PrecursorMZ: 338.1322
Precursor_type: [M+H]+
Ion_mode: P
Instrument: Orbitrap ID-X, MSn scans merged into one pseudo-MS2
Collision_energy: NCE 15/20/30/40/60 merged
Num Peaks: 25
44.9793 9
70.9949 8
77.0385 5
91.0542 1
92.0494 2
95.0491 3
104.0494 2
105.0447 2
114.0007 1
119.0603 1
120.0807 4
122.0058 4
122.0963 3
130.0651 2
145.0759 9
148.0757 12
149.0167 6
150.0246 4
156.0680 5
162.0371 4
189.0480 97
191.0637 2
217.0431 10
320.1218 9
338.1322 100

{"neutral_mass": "337.1249", "precursor_ion": "C19H20N3OS+", "fragments": "320.1218 C19H18N3S+; 217.0431 C11H9N2OS+; 189.0480 C10H9N2S+; 148.0757 C9H10NO+; 77.0385 C6H5+", "neutral_losses": "H2O (water) to 320.1218", "diagnostic_ions": "77.0385 = phenyl", "formula": "C19H19N3OS", "rdbe": "12", "groups": "amide, aniline nitrogen, benzene ring, thiazole", "smiles": "c1(C)c(C)cccc1NC(=O)Cc1csc(Nc2ccccc2)n1"}
